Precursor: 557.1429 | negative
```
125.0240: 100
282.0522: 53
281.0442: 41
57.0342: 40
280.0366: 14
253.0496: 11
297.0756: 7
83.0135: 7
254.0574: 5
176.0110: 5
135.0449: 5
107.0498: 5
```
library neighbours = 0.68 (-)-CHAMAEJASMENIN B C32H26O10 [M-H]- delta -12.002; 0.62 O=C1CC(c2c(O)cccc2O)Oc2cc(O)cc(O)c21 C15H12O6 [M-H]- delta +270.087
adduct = [M-H]-
formula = C31H26O10
fragments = 282.0522 C16H10O5-; 281.0442 C16H9O5-; 125.0240 C6H5O3-
class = Isoflavonoids / Pyranoisoflavonoids
groups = ketone, phenol, alcohol, methoxy, benzene ring
smiles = c1cc(C2Oc3cc(O)cc(O)c3C(=O)C2c2c(O)cc3c(c2O)CC(O)C(c2ccc(O)cc2)O3)ccc1OC
instrument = Orbitrap ID-X
collision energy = 60% (normalized)
